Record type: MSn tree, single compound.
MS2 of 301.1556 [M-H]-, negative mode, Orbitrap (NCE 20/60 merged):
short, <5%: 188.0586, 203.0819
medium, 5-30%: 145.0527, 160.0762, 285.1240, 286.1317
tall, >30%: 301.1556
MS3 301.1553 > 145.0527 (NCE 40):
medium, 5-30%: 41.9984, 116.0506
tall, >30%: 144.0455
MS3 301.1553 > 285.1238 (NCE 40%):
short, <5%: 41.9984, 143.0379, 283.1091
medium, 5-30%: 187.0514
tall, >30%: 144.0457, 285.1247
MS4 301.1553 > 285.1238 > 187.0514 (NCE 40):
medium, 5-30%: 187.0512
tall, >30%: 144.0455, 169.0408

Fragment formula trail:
C17H21N2O3- -(C8H14NO2)-> C9H7NO-
C17H21N2O3- -(CH4)-> C16H17N2O3- -(C6H10O)-> C10H7N2O2-
Question: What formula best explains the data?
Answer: C17H22N2O3
Question: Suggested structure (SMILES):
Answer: CC1(C)C(=O)Nc2ccc(C(=O)NC3CCC(O)CC3)cc21
